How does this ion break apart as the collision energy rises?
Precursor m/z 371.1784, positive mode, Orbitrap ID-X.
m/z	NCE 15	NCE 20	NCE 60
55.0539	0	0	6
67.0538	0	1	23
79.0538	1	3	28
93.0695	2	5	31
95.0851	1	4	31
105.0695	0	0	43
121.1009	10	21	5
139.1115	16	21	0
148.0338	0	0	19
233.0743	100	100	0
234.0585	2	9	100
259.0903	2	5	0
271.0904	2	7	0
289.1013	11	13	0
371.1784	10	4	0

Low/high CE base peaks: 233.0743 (C12H13N2OS+) / 234.0585 (C12H12NO2S+).
adduct: [M+H]+
formula: C21H26N2O2S
smiles: Cc1ccc(Cc2nc(C(=O)NC3CCOC4(CCCC4)C3)cs2)cc1
